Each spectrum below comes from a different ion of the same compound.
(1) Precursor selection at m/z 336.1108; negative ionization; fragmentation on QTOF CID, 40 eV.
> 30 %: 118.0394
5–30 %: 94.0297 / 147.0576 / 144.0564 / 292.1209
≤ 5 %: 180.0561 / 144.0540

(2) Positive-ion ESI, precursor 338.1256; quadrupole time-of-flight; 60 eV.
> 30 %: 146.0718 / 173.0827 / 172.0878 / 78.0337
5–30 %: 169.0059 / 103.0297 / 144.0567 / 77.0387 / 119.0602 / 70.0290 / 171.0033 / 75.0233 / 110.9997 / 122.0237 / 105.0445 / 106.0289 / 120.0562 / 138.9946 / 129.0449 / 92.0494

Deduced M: 337.1181 from 336.1108 as [M-H]-; 337.1183 from 338.1256 as [M+H]+.
FORMULA	C17H15N5O3
FRAGMENTS	from the [M+H]+ precursor, 173.0827 C9H9N4+, 172.0878 C10H10N3+, 146.0718 C8H8N3+, 103.0297 C6H3N2+, 78.0337 C5H4N+
SMILES	N#Cc1cccnc1N1CCN(C(=O)c2ccc(C(=O)O)nc2)CC1
